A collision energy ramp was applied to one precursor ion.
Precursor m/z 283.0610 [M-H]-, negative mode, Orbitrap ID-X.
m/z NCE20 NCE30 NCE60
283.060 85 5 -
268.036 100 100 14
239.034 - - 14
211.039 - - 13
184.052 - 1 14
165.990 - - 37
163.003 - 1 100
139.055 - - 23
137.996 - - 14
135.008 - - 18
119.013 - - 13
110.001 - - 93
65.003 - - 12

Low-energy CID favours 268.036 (C15H8O5-), whereas high-energy CID favours 163.003 (C8H3O4-).
FORMULA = C16H12O5
CLASS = Flavonoids / O-methylated flavonoids
SMILES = COc1c(O)cc(O)c2c(=O)cc(-c3ccccc3)oc12
NAME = Wogonin
